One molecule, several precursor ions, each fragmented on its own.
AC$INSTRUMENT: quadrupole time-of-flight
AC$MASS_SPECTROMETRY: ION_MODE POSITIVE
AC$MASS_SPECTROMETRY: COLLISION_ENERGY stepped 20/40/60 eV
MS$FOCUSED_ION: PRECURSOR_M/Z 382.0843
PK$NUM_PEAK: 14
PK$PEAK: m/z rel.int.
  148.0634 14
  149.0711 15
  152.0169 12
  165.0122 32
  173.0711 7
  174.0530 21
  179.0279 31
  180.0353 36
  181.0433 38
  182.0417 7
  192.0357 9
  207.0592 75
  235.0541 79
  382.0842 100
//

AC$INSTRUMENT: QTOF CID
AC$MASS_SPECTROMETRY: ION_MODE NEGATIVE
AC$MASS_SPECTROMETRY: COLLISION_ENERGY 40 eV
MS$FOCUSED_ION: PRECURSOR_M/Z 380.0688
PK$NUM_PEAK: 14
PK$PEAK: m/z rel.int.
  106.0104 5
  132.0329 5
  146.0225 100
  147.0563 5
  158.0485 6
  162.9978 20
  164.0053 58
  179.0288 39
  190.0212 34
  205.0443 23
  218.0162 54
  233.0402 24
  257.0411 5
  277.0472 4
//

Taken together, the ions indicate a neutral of 381.0770 from 382.0843 as [M+H]+, 381.0761 from 380.0688 as [M-H]-.
Elemental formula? C17H14F3N3O2S
Which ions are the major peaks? from the [M-H]- precursor, 205.0443 C10H9N2OS-, 179.0288 C8H7N2OS-, 164.0053 C7H4N2OS-, 146.0225 C6H3F3N-, 106.0104 C6HFN-
Library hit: 2-[(6-methoxy-1H-1,3-benzodiazol-2-yl)sulfanyl]-N-(2,3,4-trifluorophenyl)propanamide
In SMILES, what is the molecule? COc1ccc2nc(SC(C)C(=O)Nc3ccc(F)c(F)c3F)[nH]c2c1
